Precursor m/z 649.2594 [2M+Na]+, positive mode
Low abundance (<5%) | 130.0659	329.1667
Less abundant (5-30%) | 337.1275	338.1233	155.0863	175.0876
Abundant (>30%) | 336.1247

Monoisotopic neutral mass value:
313.1348
Neutral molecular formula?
C15H23NO4S
SMILES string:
CCOc1cc(C)c(C)cc1S(=O)(=O)NCC1CCCO1
Instrument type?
Bruker timsTOF Pro 2
Energy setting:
40 eV
Collision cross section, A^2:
258.8
